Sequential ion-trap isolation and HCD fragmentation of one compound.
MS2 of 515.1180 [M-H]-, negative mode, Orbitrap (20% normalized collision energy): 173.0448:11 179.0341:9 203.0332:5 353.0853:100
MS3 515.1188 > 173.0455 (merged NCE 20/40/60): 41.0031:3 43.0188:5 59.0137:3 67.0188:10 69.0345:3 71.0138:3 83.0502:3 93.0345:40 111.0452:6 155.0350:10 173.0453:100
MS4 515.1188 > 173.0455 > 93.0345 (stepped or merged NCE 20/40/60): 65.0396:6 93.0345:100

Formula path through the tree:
C25H23O12- -(C18H14O7)-> C7H9O5- -(CH4O4)-> C6H5O-
Formula: C25H24O12
Class: Organic oxygen compounds > Organooxygen compounds > Alcohols and polyols
Np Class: Shikimates and Phenylpropanoids; Phenylpropanoids (C6-C3); Cinnamic acids and derivatives
Smiles: C1C(O)C(OC(=O)C=Cc2ccc(O)c(O)c2)C(OC(=O)C=Cc2ccc(O)c(O)c2)CC1(O)C(=O)O
